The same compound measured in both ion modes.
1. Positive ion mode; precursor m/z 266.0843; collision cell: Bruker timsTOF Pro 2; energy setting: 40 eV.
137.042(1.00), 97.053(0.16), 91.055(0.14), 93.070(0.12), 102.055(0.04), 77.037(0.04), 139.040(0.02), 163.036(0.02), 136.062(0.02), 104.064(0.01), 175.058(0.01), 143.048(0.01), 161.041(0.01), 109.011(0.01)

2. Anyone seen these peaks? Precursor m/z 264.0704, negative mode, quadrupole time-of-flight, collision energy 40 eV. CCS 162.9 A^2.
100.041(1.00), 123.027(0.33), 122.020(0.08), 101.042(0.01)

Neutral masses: 265.0770 from 266.0843 as [M+H]+; 265.0777 from 264.0704 as [M-H]-.
Formula: C13H15NO3S
Fragments: from the [M-H]- precursor, 123.027 C7H7S-, 122.020 C7H6S-, 100.041 C4H6NO2-
Name: 1-{2-[(2-methylphenyl)sulfanyl]acetamido}cyclopropane-1-carboxylic acid
Smiles: Cc1ccccc1SCC(=O)NC1(C(=O)O)CC1
